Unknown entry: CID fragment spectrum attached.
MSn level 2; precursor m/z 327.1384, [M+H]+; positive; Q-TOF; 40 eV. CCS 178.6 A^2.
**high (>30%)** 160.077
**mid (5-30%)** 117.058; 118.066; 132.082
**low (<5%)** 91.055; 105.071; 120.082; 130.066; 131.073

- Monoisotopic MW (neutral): 326.1300
- Which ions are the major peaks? 160.077 C10H10NO+; 132.082 C9H10N+; 118.066 C8H8N+
- What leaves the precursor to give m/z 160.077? C5H13NO3S
- Elemental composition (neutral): C15H22N2O4S
- Propose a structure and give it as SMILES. CCOCC(=O)Nc1ccc(C)c(S(=O)(=O)NC2CC2)c1C
